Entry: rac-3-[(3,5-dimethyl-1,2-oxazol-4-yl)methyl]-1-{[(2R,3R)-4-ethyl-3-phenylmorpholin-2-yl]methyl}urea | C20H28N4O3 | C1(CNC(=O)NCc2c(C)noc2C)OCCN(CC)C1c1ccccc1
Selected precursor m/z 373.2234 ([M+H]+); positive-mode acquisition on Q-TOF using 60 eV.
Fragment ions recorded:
#MZ | RA [%] | assignment
153.067 | 100 | C7H9N2O2+
91.055 | 31 | C7H7+
144.081 | 15 | C10H10N+
132.081 | 15 | C9H10N+
110.061 | 13 | C6H8NO+
72.082 | 12 | C4H10N+
111.056 | 12 | C5H7N2O+
117.071 | 11 | C9H9+
172.112 | 10 | C12H14N+
146.097 | 10 | C10H12N+
98.061 | 10 | C5H8NO+
115.055 | 10 | C9H7+
105.070 | 7 | C8H9+
128.063 | 7 | C10H8+
158.098 | 7 | C11H12N+
161.119 | 6 | 
129.070 | 5 | C10H9+
113.085 | 5 | 
130.066 | 5 | C9H8N+
160.112 | 5 | C11H14N+
CCS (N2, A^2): 180.5
